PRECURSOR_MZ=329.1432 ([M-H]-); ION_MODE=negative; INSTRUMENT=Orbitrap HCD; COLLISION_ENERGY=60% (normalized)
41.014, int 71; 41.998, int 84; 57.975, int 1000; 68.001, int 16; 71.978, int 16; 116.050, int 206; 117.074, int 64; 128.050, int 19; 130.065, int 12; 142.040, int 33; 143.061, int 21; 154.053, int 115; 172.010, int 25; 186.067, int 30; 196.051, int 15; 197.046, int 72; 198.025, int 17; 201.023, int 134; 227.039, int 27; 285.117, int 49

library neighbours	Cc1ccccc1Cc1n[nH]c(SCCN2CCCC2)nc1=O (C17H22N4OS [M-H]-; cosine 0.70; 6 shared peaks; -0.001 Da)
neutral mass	330.1514
candidate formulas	C16H26O5S (+1.2 ppm), C18H23N2O2P (+2.3 ppm), C17H22N4OS (-2.9 ppm), C18H28Cl2O (-3.8 ppm); 24 CHNOPSFCl formulas within 5 ppm
formula	C17H22N4OS
fragments	201.023 C9H5N4S-, 116.050 C8H6N-, 41.998 CNO-
smiles	CCCCCCSc1nnc2c(n1)OC(C)Nc1ccccc1-2
name	3-(hexylsulfanyl)-6-methyl-6,7-dihydro[1,2,4]triazino[5,6-d][3,1]benzoxazepine
